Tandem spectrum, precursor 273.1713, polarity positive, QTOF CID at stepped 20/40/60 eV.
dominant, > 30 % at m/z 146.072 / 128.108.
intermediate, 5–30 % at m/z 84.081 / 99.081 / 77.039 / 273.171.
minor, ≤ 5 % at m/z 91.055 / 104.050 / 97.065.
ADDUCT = [M+H]+
NEUTRAL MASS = 272.1637
FORMULA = C15H20N4O
PRECURSOR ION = C15H21N4O+
SMILES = CC(NCc1nncn1-c1ccccc1)C1CCCO1
